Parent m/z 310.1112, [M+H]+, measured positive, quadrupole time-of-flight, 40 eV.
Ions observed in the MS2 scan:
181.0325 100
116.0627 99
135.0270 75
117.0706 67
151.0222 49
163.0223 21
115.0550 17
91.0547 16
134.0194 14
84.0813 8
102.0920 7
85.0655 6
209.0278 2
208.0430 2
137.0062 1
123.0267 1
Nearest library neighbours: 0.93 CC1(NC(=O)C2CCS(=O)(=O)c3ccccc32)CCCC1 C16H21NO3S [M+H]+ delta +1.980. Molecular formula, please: C15H19NO4S. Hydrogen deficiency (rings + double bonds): 7. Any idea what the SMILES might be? O=S1(=O)CCC(C(=O)NC2CCOC2C)c2ccccc21.
